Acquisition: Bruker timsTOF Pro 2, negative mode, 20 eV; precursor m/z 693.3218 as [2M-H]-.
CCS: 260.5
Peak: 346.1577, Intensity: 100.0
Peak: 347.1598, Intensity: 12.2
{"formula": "C18H22FN3O3", "fragments": "346.1577 C18H21FN3O3-"}
